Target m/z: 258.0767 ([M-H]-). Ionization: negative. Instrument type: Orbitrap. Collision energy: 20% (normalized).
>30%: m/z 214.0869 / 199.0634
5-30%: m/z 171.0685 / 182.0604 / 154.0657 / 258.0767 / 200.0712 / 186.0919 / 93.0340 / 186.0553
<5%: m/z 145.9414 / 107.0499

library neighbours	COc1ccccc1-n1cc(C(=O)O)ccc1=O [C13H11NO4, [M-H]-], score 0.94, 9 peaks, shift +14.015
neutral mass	259.0845
formula	C14H13NO4
smiles	COc1ccc(C)cc1-n1cc(C(=O)O)ccc1=O
name	1-(2-methoxy-5-methylphenyl)-6-oxo-1,6-dihydropyridine-3-carboxylic acid
